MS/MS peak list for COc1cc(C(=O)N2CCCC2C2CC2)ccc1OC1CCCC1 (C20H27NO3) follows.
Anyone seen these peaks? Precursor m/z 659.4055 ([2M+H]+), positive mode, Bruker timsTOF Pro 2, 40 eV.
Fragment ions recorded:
m/z | height | Annotation
151.039 | 6 | C8H7O3+
219.102 | 4 | C13H15O3+
262.145 | 25 | C15H20NO3+
330.207 | 100 | C20H28NO3+
CCS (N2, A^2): 264.5
